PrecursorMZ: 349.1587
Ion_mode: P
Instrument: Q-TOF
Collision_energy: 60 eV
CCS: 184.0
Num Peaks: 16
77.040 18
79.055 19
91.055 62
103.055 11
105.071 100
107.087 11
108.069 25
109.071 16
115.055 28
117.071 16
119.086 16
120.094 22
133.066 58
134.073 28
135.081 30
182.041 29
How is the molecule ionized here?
[M+H]+
MolecularFormula:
C18H24N2O3S
Assigned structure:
CCOc1cc(C)c(C(C)C)cc1S(=O)(=O)Nc1ncccc1C
